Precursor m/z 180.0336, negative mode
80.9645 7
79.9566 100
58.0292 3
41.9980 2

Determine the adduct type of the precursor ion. [M-H]-
Which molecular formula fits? C5H11NO4S
Main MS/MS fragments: 80.9645 HO3S-; 58.0292 C2H4NO-
Structure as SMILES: CC(=O)NCCCS(=O)(=O)O
Name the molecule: Acamprosate
MS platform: Orbitrap ID-X
Energy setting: NCE 60%
